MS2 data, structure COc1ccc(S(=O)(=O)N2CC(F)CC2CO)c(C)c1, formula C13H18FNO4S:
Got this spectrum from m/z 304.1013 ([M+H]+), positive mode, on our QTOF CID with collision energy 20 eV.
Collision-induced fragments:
82.065(57) [C5H8N+]; 102.072(999) [C5H9FN+]; 121.065(270) [C8H9O+]; 123.081(78) [C8H11O+]; 137.060(93); 185.027(778) [C8H9O3S+]; 286.092(70) [C13H17FNO3S+]; 304.102(171) [C13H19FNO4S+]
